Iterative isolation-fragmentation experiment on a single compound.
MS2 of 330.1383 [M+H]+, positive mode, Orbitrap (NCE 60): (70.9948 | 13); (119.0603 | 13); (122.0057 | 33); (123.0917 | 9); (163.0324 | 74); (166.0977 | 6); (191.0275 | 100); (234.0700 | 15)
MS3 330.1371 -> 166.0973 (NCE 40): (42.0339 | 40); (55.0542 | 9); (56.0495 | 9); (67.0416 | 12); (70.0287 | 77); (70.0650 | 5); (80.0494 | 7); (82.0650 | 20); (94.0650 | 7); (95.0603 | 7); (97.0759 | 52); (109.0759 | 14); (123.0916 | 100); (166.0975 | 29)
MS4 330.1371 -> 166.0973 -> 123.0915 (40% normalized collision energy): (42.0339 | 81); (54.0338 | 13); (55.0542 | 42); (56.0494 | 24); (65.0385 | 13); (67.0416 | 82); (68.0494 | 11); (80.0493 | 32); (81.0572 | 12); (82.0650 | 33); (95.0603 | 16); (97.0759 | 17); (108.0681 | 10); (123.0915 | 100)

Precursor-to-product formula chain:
C16H20N5OS+ -(C8H8N2S)-> C8H12N3O+ -(CHNO)-> C7H11N2+
1. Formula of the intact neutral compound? C16H19N5OS
2. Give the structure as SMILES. Cc1cc(C)n(CCNC(=O)c2nc(-n3cccc3)sc2C)n1
